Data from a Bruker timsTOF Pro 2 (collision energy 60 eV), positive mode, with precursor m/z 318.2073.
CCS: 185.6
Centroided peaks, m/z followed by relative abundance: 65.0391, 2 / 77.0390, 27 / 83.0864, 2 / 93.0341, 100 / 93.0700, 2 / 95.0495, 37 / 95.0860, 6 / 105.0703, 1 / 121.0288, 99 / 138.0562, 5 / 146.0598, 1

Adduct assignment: [M+H]+. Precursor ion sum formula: C19H28NO3+. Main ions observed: 121.0288 C7H5O2+; 95.0495 C6H7O+; 93.0341 C6H5O+. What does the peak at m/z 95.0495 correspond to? C6H7O+. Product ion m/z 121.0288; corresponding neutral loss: C12H23NO. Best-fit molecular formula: C19H27NO3. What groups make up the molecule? amide; benzene ring. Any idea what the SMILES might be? CC1(C)CC(NC(=O)c2cccc(OC3CCCC3)c2)CCO1. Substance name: 3-(cyclopentyloxy)-N-(2,2-dimethyloxan-4-yl)benzamide.
